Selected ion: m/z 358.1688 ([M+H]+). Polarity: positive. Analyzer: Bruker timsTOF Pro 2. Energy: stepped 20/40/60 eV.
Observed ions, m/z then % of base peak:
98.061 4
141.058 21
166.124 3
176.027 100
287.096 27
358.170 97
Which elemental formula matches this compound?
C20H24ClN3O
Structural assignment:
C1CCN(C(=O)C2CCC(NCc3cc(Cl)cc4cccnc34)C2)C1
